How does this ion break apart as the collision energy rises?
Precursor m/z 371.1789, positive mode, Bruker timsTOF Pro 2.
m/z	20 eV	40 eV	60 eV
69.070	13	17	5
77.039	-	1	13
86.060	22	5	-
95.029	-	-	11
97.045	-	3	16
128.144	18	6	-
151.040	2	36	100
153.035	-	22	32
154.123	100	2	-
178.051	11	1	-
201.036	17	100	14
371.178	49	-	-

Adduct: [M+H]+
Formula: C18H24F2N2O4
Smiles: CC(C)N(CC1CCC1)C(=O)NCc1cc2c(cc1OC(F)F)OCO2
Name: 3-(cyclobutylmethyl)-1-{[6-(difluoromethoxy)-1,3-dioxaindan-5-yl]methyl}-3-(propan-2-yl)urea
